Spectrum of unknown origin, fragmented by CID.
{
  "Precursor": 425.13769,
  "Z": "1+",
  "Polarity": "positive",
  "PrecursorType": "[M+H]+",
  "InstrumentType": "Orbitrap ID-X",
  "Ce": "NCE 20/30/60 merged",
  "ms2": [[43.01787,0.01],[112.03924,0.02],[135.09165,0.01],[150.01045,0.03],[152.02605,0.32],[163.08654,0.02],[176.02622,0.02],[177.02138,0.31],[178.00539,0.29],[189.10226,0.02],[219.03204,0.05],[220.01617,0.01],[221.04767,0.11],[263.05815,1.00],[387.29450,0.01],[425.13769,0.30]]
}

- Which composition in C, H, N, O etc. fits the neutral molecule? C22H21ClN4O3
- Proposed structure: Cc1nn(CCNC(=O)c2c(-c3ccccc3Cl)noc2C)c(C)c1-c1ccco1
